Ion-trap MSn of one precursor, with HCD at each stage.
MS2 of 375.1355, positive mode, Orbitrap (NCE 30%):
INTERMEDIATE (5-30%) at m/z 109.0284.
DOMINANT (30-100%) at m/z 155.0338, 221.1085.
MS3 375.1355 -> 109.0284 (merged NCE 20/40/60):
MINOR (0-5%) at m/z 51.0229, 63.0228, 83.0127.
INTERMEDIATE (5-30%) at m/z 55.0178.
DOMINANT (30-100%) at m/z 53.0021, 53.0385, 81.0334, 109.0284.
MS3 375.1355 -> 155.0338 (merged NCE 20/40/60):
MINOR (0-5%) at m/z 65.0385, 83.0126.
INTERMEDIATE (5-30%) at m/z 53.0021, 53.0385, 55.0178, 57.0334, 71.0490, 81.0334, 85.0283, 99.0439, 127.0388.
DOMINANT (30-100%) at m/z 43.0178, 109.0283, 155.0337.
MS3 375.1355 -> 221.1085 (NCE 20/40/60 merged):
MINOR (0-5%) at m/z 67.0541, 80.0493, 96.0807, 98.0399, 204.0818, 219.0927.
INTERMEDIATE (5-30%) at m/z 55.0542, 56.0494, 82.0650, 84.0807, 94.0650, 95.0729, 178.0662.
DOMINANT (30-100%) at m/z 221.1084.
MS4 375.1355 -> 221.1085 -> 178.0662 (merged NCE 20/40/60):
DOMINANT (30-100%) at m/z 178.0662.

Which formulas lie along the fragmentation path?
C19H20FN2O5+ -(C13H15FN2O3)-> C6H5O2+
C19H20FN2O5+ -(C12H13FN2O)-> C7H7O4+
C19H20FN2O5+ -(C7H6O4)-> C12H14FN2O+ -(C2H5N)-> C10H9FNO+
ADDUCT: [M+H]+
FORMULA: C19H19FN2O5
SMILES: O=c1cc(CO)oc(CN2CCC(c3noc4cc(F)ccc34)CC2)c1O
